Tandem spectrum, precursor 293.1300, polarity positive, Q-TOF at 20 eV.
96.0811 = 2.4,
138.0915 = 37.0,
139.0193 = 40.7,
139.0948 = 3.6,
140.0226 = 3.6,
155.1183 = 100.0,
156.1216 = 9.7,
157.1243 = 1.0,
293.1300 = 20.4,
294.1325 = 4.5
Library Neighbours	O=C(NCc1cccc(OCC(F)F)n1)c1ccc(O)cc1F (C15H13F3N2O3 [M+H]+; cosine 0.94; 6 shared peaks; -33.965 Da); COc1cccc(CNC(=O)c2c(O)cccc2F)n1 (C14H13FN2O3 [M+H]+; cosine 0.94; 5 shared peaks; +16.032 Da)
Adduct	[M+H]+
Candidate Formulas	C15H17FN2O3 (+1.4 ppm), C14H22ClFO3 (-4.9 ppm), C10H17F5N2O2 (+5.8 ppm), C8H14F2N8O2 (+6.7 ppm); 30 CHNOPSFCl formulas within 10 ppm
Formula	C15H17FN2O3
Fragments	155.1183 C8H15N2O+, 139.0193 C7H4FO2+, 138.0915 C8H12NO+
Smiles	c1(CC(C)NC(=O)c2ccc(F)cc2O)c(C)noc1C
Name	N-[1-(3,5-dimethyl-1,2-oxazol-4-yl)propan-2-yl]-4-fluoro-2-hydroxybenzamide
